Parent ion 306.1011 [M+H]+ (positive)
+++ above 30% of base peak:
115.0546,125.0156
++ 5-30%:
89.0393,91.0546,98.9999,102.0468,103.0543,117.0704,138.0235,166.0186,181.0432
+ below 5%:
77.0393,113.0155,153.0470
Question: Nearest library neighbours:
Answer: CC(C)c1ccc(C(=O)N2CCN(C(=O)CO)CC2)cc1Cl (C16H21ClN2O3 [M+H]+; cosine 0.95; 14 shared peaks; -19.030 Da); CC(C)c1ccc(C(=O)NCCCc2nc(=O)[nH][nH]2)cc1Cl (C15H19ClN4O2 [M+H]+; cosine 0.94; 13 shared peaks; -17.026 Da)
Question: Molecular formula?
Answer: C15H16ClN3O2
Question: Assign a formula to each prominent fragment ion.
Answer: 181.0432 C10H10ClO+; 138.0235 C8H7Cl+; 125.0156 C7H6Cl+; 117.0704 C9H9+; 115.0546 C9H7+; 103.0543 C8H7+; 102.0468 C8H6+; 91.0546 C7H7+
Question: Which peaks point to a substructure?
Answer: 125.0156 = chlorobenzyl; 91.0546 = benzyl/tropylium
Question: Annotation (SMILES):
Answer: Cc1cc(NC(=O)c2ccc(C(C)C)c(Cl)c2)nc(=O)[nH]1
Question: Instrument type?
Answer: Bruker timsTOF Pro 2
Question: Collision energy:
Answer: 60 eV
Question: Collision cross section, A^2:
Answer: 178.1
